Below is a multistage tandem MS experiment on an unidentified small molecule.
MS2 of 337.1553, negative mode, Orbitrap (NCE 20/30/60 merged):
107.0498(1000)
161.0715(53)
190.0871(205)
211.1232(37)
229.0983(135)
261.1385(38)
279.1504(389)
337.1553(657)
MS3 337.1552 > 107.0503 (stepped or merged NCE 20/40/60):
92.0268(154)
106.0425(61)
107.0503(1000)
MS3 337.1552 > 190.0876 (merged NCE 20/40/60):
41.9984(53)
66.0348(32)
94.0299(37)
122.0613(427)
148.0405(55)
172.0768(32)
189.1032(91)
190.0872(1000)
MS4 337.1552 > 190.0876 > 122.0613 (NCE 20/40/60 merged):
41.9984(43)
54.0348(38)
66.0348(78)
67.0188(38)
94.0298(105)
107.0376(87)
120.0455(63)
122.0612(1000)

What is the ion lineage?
C20H21N2O3- -(C13H14N2O2)-> C7H7O-
1. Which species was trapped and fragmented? [M-H]-
2. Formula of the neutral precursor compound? C20H22N2O3
3. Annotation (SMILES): Cc1cccc(OCC(=O)Nc2cccc(NC(=O)C3CC3)c2C)c1
